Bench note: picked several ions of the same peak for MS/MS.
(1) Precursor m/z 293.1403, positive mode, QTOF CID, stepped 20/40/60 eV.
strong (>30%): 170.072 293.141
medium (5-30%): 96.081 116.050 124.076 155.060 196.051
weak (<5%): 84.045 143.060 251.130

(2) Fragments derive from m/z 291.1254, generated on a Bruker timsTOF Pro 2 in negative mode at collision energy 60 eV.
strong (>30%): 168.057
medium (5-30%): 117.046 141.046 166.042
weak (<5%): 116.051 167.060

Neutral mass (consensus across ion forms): 292.1330 from 293.1403 as [M+H]+, 292.1327 from 291.1254 as [M-H]-
1. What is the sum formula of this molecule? C17H16N4O
2. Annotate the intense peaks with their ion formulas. from the [M-H]- precursor, 168.057 C10H6N3-, 166.042 C10H4N3-, 141.046 C9H5N2-
3. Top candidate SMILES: N#Cc1cnc2ccccc2c1NC1CC(=O)N(C2CC2)C1
